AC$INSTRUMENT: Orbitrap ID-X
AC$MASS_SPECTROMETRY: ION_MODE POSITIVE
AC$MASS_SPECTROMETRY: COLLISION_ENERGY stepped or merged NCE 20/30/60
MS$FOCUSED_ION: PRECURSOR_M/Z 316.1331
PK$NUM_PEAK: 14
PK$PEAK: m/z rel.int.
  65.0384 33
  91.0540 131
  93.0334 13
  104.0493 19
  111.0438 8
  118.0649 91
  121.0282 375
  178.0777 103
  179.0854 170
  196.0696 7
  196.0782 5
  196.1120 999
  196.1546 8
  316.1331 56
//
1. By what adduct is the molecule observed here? [M+H]+
2. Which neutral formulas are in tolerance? C21H17NO2 (-0.3 ppm), C13H21N3O4S (+1.7 ppm), C11H23F2N3OS2 (+2.4 ppm), C15H23Cl2N3 (-3.4 ppm); 24 CHNOPSFCl formulas within 5 ppm
3. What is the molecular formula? C21H17NO2
4. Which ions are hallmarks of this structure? 91.0540 = benzyl/tropylium
5. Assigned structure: c1ccccc1C1OC(c2ccccc2O)=NC1c1ccccc1
